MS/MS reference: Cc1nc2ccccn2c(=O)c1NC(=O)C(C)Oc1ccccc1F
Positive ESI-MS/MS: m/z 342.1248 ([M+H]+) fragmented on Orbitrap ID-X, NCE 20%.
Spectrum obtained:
(342.1243,100),(231.1002,15),(230.0923,8),(202.0973,8),(176.0818,5),(216.0768,4),(203.1051,3),(324.1140,3),(139.0552,2)
